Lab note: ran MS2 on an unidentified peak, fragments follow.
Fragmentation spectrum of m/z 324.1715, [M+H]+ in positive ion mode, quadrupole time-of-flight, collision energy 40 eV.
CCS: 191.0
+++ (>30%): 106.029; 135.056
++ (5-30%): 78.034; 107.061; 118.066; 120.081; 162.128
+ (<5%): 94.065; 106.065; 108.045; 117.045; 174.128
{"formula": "C19H21N3O2", "smiles": "CC1CCCN(C(=O)CNC(=O)c2cccnc2)c2ccccc21", "name": "N-[2-(5-methyl-2,3,4,5-tetrahydro-1H-1-benzazepin-1-yl)-2-oxoethyl]pyridine-3-carboxamide"}
